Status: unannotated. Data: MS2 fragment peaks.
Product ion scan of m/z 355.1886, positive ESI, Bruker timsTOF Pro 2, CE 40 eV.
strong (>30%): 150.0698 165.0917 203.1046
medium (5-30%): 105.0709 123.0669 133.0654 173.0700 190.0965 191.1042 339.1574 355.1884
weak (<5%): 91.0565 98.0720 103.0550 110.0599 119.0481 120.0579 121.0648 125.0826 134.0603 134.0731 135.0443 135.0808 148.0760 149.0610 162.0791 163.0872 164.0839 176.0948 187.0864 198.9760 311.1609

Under [M+H]+, neutral M equals 355.1886 - 1.0073 = 354.1813 Da.
Taking C18H22N6O2 from the 50 candidates at 10 ppm (+2.5 ppm error, RDBE 11).
Main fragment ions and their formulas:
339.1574 C17H19N6O2+, loss of CH4
203.1046 C9H11N6+, loss of C9H12O2
191.1042 C8H11N6+, loss of C10H12O2
165.0917 C10H13O2+, loss of C8H10N6
150.0698 C9H10O2+, loss of C9H13N6
Here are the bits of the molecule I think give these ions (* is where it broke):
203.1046 *CNc1cc(-n2nc(C)cc2N)ncn1
191.1042 *Nc1cc(-n2nc(C)cc2N)ncn1
165.0917 *CCc1ccc(OC)c(OC)c1
150.0698 *Cc1ccc(OC)c(OC)c1
Best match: c1(OC)cc(CCNc2cc(-n3nc(C)cc3N)ncn2)ccc1OC [C18H22N6O2]
